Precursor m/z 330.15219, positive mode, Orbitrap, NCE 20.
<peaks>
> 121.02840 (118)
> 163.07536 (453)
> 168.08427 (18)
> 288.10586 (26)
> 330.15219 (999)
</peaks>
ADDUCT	[M+H]+
FORMULA	C19H23NO2S
FRAGMENTS	163.07536 C10H11O2+, 121.02840 C7H5O2+
RDBE	9
SMILES	CC(C)Oc1ccc(C(=O)N2CCC(c3ccsc3)CC2)cc1
